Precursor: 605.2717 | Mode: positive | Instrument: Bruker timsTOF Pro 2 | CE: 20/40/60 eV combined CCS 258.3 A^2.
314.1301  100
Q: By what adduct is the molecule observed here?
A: [2M+Na]+
Q: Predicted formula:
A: C15H21N3OS
Q: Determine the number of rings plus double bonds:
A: 7
